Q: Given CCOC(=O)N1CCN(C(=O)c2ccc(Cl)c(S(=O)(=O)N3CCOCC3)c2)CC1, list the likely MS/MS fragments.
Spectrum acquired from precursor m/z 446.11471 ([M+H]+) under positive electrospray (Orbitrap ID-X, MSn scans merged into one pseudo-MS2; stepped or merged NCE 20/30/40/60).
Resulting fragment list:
"56.04940","13" = C3H6N+ / "57.05724","37" = C3H7N+ / "75.02280","10" = C6H3+ / "84.04417","63" = C4H6NO+ / "86.05992","38" = C4H8NO+ / "87.06775","51" = C4H9NO+ / "98.99953","7" / "109.99167","7" = C6H3Cl+ / "138.99437","13" = C7H4ClO+ / "139.00581","14" / "154.98936","33" / "167.00095","9" / "202.95655","16" = C7H4ClO3S+ / "288.00927","77" = C11H11ClNO4S+ / "301.04073","16" = C12H14ClN2O3S+ / "306.01966","100" / "374.09303","11" = C15H21ClN3O4S+ / "418.08352","21" = C16H21ClN3O6S+ / "446.11453","42" = C18H25ClN3O6S+
